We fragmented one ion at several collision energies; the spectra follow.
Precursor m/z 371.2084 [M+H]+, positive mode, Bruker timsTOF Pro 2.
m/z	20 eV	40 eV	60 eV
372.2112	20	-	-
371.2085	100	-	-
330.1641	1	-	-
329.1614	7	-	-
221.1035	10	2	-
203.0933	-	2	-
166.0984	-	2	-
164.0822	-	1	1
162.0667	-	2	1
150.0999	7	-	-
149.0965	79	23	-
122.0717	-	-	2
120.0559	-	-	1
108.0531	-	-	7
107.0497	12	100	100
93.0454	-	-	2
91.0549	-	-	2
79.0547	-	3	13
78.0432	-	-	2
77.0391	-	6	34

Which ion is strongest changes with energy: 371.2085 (C20H27N4O3+) at the low end, 107.0497 (C7H7O+) at the high end.
{"formula": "C20H26N4O3", "smiles": "CC(C)Oc1cccc(CN(C)C(=O)c2ccnc(N3CCOCC3)n2)c1"}
